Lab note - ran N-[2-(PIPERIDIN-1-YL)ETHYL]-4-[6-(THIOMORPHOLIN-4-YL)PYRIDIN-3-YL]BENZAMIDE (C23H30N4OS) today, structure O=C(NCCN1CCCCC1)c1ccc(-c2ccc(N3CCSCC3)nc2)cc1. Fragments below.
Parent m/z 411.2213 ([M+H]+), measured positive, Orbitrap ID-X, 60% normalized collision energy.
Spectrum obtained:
112.1121 (6, C7H14N+), 182.0839 (12, C12H10N2+), 195.0921 (4, C13H11N2+), 209.1075 (8, C14H13N2+), 222.1158 (5, C15H14N2+), 227.0641 (5, C13H11N2S+), 254.0872 (5, C15H14N2S+), 255.0951 (5, C15H15N2S+), 283.0901 (100, C16H15N2OS+), 326.1320 (93, C18H20N3OS+)
